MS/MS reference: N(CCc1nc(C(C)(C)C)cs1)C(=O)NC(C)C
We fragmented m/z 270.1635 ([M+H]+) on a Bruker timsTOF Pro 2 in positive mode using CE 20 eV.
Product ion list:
+++, > 30 %	211.091
++, 5–30 %	168.085	185.111	213.087	270.164
+, ≤ 5 %	156.084
CCS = 165.0
